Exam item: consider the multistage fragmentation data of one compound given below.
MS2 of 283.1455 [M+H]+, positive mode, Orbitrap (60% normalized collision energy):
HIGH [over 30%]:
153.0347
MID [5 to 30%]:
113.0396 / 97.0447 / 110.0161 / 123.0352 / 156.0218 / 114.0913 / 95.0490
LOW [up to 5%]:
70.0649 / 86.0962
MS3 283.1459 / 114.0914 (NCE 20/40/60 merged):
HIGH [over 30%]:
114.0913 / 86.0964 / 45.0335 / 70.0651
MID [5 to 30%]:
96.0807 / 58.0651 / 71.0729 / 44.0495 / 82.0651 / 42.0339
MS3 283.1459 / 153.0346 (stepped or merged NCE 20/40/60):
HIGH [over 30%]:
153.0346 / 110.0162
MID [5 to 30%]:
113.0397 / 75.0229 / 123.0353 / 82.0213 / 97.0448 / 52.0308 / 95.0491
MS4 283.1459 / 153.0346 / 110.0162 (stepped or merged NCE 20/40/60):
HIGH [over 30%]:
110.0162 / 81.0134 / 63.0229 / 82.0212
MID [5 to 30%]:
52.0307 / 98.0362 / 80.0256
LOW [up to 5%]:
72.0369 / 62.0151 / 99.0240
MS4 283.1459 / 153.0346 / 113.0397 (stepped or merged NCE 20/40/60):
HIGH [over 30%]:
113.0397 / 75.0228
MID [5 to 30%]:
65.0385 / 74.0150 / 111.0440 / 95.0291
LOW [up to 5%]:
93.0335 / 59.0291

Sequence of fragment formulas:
C14H20FN2O3+, minus C8H8FNO2 gives C6H12NO+
C14H20FN2O3+, minus C6H14N2O gives C8H6FO2+, minus C2H3O gives C6H3FO+
C14H20FN2O3+, minus C6H14N2O gives C8H6FO2+, minus C2O gives C6H6FO+
- What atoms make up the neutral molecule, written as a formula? C14H19FN2O3
- Please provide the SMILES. O1CCN(C)CC1CNC(=O)c1cc(F)ccc1OC
